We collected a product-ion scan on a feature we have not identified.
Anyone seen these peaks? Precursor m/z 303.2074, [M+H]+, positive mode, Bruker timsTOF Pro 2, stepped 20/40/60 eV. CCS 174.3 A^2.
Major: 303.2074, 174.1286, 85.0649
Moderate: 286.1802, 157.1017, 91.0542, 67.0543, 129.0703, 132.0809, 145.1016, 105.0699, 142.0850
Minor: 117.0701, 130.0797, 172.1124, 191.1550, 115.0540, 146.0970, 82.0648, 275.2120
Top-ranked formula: C18H26N2O2
Molecular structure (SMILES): NCC1(c2ccccc2)CCN(C(=O)C2CCCCO2)CC1
Compound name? 1-[1-(oxane-2-carbonyl)-4-phenylpiperidin-4-yl]methanamine
